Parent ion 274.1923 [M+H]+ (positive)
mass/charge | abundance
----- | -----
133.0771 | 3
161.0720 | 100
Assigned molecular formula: C16H23N3O. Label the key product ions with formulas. 161.0720 C9H9N2O+; 133.0771 C8H9N2+. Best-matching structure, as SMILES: CCC1(CNCc2c[nH]nc2-c2ccc(C)o2)CCC1. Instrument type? Bruker timsTOF Pro 2. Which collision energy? 20 eV. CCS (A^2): 165.6.
